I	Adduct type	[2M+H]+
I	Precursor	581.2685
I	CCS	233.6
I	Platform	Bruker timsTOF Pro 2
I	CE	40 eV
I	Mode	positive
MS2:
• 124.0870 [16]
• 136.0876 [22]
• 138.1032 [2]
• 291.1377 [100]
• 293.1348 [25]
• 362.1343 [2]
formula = C15H19ClN4
smiles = CCc1ccc(NCc2nnc3n2CCCC3)cc1Cl
